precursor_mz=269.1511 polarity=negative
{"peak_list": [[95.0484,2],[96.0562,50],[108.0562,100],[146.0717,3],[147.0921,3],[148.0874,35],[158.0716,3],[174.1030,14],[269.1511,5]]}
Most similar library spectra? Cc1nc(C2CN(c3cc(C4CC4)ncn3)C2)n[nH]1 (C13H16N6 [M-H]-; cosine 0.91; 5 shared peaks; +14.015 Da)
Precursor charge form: [M-H]-
If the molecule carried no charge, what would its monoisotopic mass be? 270.1593
Suggest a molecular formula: C14H18N6
What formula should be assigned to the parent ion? C14H17N6-
Peak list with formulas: 148.0874 C8H10N3-; 108.0562 C5H6N3-; 96.0562 C4H6N3-
Canonical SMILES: Cc1nc(C2CN(c3ncnc4c3CCCC4)C2)n[nH]1
Instrument: Orbitrap ID-X
Which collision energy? 45% (normalized)
